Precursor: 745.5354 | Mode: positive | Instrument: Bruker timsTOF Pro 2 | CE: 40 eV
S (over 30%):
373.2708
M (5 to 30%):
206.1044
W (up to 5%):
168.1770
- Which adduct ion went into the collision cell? [2M+H]+
- Formula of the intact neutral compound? C20H32N6O
- What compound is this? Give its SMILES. CC(C)C1N(C(=O)Nc2cnc(N3CCNCC3)nc2)CC12CCCCC2
